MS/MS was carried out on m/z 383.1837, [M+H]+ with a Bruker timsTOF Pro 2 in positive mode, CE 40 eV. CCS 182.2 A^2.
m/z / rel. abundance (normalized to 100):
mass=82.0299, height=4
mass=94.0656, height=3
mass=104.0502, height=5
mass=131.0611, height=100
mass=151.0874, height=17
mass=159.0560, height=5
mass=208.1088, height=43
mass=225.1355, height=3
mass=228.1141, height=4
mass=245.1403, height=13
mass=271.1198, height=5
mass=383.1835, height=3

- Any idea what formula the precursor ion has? C19H23N6O3+
- Suggest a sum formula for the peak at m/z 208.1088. C10H14N3O2+
- From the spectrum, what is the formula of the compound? C19H22N6O3
- Tentative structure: n12ccccc1c(CC(=O)NC1CCN(c3cc(=O)n(C)c(=O)n3C)C1)cn2
